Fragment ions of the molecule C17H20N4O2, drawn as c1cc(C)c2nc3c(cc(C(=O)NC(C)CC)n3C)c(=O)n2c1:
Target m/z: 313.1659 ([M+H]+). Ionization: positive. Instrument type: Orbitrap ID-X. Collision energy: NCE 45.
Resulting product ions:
214.097	999	C12H12N3O+
313.166	533	C17H21N4O2+
257.103	396	C13H13N4O2+
186.102	287	C11H12N3+
240.077	196	C13H10N3O2+
213.090	183
212.082	92	C12H10N3O+
57.070	88	C4H9+
130.016	85
143.060	85
84.080	73	C5H10N+
140.081	71
